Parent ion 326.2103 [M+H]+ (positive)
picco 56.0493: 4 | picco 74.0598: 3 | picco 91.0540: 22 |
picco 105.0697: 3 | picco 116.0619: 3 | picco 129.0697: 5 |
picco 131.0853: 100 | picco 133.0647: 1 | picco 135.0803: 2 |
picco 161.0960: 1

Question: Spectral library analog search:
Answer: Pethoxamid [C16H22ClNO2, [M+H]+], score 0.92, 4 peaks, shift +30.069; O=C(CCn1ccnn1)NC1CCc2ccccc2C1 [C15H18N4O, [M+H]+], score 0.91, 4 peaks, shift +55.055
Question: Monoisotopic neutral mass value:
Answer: 325.2042
Question: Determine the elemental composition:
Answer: C21H27NO2
Question: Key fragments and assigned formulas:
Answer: 131.0853 C10H11+, 129.0697 C10H9+, 105.0697 C8H9+, 91.0540 C7H7+, 56.0493 C3H6N+
Question: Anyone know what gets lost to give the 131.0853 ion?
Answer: C11H17NO2
Question: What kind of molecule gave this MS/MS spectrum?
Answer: Tetralins
Question: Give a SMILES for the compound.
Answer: CCc1ccccc1OCC(O)CNC1CCCc2ccccc21
Question: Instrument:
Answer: Orbitrap ID-X
Question: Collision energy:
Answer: NCE 60
